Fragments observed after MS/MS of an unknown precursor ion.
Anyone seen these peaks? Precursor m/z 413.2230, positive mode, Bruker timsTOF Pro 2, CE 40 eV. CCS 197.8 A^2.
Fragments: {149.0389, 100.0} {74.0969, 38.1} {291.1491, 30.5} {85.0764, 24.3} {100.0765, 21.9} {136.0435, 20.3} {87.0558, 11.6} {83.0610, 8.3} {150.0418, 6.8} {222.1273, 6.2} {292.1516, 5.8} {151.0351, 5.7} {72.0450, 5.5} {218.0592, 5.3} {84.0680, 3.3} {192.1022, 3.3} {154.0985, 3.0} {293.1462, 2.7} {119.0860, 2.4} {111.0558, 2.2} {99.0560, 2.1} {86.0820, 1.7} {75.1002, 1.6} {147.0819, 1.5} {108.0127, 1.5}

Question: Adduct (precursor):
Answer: [M+H]+
Question: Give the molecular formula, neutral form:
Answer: C19H32N4O4S
Question: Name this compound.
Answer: 4-(diethylsulfamoyl)-N-[2-(2,4-dimethylphenoxy)ethyl]piperazine-1-carboxamide
Question: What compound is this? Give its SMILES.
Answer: O=C(NCCOc1ccc(C)cc1C)N1CCN(S(=O)(=O)N(CC)CC)CC1
